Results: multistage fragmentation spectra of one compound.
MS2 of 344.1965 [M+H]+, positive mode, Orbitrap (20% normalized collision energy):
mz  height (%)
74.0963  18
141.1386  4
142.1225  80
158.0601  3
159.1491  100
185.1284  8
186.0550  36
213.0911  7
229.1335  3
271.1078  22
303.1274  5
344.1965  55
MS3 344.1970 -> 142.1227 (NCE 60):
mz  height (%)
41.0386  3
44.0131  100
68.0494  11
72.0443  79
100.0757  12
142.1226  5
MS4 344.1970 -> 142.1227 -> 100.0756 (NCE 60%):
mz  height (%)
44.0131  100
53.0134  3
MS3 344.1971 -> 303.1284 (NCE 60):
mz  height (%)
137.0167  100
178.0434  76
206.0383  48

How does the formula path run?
C19H26N3O3+ -(C11H10N2O2)-> C8H16NO+ -(C3H6)-> C5H10NO+
FORMULA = C19H25N3O3
SMILES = CCN(CC)C(=O)CCCNC(=O)Cc1cc2ccccc2c(=O)[nH]1
